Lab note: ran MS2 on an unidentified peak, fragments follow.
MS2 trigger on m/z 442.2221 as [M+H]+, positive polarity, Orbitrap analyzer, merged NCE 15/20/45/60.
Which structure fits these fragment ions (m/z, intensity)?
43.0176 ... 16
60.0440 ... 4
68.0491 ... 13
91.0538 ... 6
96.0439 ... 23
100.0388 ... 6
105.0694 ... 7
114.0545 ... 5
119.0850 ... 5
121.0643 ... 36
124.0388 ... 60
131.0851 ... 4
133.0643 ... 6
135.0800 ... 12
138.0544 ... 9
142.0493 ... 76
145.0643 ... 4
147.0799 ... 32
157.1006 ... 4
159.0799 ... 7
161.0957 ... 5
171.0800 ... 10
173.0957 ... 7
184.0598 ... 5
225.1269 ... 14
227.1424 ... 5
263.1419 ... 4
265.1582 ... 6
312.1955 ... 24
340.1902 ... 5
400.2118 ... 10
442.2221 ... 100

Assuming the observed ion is [M+H]+, M is 442.2221 - 1.0073 = 441.2148 Da.
With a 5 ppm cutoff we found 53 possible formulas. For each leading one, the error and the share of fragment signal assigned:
C25H31NO6 -0.7 ppm, 100%
C19H32N5O5P +1.6 ppm, 98%
C18H31N7O4S -2.3 ppm, 99%
C18H28FN7O5 +2.8 ppm, 98%
The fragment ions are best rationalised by C25H31NO6 (delta -0.7 ppm, RDBE 11).
With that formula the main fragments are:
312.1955 C20H26NO2+, loss of C5H6O4
147.0799 C10H11O+, loss of C15H21NO5
142.0493 C6H8NO3+, loss of C19H24O3
124.0388 C6H6NO2+, loss of C19H26O4
121.0643 C8H9O+, loss of C17H23NO5
96.0439 C5H6NO+, loss of C20H26O5
43.0176 C2H3O+, loss of C23H29NO5
Substructures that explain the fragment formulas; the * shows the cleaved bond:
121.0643 *CC1=CC(=O)C=CC1(*)C
Output: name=Deflazacort; formula=C25H31NO6; smiles=CC(=O)OCC(=O)C12N=C(C)OC1CC1C3CCC4=CC(=O)C=CC4(C)C3C(O)CC12C
